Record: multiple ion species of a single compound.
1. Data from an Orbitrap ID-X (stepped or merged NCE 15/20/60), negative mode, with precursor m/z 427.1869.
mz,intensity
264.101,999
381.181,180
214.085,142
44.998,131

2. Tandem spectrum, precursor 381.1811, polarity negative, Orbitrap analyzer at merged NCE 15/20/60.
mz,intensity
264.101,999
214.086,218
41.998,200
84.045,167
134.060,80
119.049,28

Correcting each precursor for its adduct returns 382.1887 from 427.1869 as [M+HCOO]-; 382.1884 from 381.1811 as [M-H]-.
Question: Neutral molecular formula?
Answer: C22H26N2O4
Question: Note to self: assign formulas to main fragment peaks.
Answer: from the [M-H]- precursor, 264.101 C17H14NO2-; 214.086 C13H12NO2-; 134.060 C8H8NO-; 84.045 C4H6NO-; 41.998 CNO-
Question: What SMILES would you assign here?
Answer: COC(=O)CCCNC(=O)C(Cc1ccccc1)NC(=O)c1ccc(C)cc1
